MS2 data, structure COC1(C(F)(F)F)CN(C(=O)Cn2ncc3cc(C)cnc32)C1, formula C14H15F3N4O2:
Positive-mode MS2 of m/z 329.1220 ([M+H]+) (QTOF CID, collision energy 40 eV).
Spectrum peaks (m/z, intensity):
168.0639, 7
146.0719, 100
119.0617, 8
118.0657, 3
92.0506, 5
